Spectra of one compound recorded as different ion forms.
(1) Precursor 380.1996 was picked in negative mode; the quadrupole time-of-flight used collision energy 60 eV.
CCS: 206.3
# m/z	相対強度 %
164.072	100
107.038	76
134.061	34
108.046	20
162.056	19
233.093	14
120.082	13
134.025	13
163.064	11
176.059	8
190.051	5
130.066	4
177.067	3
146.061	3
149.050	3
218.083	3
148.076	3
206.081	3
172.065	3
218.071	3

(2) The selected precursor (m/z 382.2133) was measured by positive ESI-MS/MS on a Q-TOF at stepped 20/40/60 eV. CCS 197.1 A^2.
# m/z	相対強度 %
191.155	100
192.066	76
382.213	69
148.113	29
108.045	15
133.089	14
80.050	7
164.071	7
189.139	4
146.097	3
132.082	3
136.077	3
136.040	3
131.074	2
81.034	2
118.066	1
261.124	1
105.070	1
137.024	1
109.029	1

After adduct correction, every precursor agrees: 381.2069 from 380.1996 as [M-H]-, 381.2060 from 382.2133 as [M+H]+.
FORMULA	C22H27N3O3
FRAGMENTS	from the [M+H]+ precursor, 192.066 C10H10NO3+, 191.155 C12H19N2+, 148.113 C10H14N+, 133.089 C9H11N+, 108.045 C6H6NO+
SMILES	CCC(=O)Nc1ccc(O)c(C(=O)N2CCN(c3cccc(C)c3C)CC2)c1
